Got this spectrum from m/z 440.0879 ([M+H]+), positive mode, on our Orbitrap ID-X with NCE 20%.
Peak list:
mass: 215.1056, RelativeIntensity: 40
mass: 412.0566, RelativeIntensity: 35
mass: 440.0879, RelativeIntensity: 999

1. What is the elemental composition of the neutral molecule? C19H16F3N3O4S
2. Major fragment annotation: 412.0566 C17H13F3N3O4S+
3. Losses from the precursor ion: C2H4 (ethylene) to 412.0566
4. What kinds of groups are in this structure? aniline nitrogen; sulfonamide; benzene ring; trifluoromethyl
5. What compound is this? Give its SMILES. CCOc1ccc(-c2cccc(NS(=O)(=O)c3ccc(OC(F)(F)F)cc3)c2)nn1
6. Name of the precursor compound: N-[3-(6-ethoxypyridazin-3-yl)phenyl]-4-(trifluoromethoxy)benzene-1-sulfonamide
